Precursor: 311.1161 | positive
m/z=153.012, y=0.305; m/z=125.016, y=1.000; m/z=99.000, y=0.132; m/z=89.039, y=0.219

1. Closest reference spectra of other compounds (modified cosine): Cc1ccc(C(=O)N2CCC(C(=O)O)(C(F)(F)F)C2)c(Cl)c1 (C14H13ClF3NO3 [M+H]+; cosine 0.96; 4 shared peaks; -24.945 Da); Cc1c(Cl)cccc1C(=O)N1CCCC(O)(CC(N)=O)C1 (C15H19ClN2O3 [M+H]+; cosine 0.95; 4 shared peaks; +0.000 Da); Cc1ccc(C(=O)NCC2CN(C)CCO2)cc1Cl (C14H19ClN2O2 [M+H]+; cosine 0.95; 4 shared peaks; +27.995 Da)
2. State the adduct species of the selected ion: [M+H]+
3. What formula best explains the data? C15H19ClN2O3
4. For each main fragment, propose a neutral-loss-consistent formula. 125.016 C7H6Cl+; 89.039 C7H5+
5. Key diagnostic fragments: 125.016 = chlorobenzyl
6. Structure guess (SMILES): Cc1cc(C(=O)N2CCC(C)(NCC(=O)O)C2)ccc1Cl
7. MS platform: Bruker timsTOF Pro 2
8. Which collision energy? 60 eV
9. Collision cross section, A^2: 173.6
